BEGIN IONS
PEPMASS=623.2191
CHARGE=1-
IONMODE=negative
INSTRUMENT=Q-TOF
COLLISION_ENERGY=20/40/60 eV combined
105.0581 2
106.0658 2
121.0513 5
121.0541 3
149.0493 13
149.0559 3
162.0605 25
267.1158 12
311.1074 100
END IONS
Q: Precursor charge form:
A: [2M-H]-
Q: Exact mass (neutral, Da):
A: 312.1144
Q: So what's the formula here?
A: C14H20N2O4S
Q: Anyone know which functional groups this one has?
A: carboxylic acid, aniline nitrogen, sulfonamide, benzene ring, piperidine
Q: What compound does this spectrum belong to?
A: 4-{methyl[(3-methylpiperidin-1-yl)sulfonyl]amino}benzoic acid
Q: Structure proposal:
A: CC1CCCN(S(=O)(=O)N(C)c2ccc(C(=O)O)cc2)C1
